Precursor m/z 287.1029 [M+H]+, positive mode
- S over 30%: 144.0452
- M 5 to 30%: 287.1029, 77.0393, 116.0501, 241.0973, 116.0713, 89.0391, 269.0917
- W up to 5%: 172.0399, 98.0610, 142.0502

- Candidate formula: C15H14N2O4
- SMILES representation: O=C(O)C1CCN(C(=O)c2cc(-c3ccccc3)no2)C1
- What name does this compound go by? 1-(3-phenyl-1,2-oxazole-5-carbonyl)pyrrolidine-3-carboxylic acid
- Which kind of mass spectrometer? Bruker timsTOF Pro 2
- CE: stepped 20/40/60 eV
- Collision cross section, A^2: 168.5
